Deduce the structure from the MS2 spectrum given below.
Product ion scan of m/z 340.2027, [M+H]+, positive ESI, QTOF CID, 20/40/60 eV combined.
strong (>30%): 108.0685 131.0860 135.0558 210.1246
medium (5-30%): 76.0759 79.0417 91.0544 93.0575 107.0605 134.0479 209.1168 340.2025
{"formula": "C20H25N3O2", "smiles": "c1ccc2c(c1)CCCC2N(CCCO)C(=O)NCc1ccncc1"}
